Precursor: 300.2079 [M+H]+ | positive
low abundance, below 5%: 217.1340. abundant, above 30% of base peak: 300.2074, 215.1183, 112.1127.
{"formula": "C18H25N3O", "fragments": "217.1340 C13H17N2O+, 215.1183 C13H15N2O+, 112.1127 C7H14N+", "smiles": "CN(CCN1CCCCC1)Cc1cc(=O)[nH]c2ccccc12", "name": "4-({methyl[2-(piperidin-1-yl)ethyl]amino}methyl)-1,2-dihydroquinolin-2-one", "instrument": "Bruker timsTOF Pro 2", "collision_energy": "20 eV", "ccs": "169.2"}
